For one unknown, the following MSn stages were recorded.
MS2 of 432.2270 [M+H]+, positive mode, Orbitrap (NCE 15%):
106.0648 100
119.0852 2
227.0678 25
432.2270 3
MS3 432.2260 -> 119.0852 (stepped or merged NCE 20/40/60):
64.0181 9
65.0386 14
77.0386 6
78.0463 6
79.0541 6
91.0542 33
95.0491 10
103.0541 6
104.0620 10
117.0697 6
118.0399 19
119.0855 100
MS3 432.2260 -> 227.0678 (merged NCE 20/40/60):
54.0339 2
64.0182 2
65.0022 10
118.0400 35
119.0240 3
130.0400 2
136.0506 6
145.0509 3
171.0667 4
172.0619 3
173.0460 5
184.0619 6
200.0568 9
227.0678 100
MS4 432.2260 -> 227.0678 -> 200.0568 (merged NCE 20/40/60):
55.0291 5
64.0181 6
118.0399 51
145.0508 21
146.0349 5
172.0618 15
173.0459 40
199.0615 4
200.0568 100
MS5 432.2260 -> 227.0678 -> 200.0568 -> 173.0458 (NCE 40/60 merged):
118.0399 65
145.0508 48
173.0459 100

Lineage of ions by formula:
C22H26N9O+ -(C12H19N3)-> C10H7N6O+ -(CHN)-> C9H6N5O+ -(CHN)-> C8H5N4O+
Question: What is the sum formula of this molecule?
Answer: C22H25N9O
Question: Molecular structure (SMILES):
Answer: CN1CCN(Cc2ccc(NC(=O)c3[nH]ncc3Nc3ncnc4[nH]ccc34)cc2)CC1
